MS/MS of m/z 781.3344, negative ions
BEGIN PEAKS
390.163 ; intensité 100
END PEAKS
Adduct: [2M-H]-
Neutral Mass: 391.1707
Formula: C20H23F2N3O3
Fragments: 390.163 C20H22F2N3O3-
Instrument: Bruker timsTOF Pro 2
Collision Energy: 40 eV
Ccs: 272.0
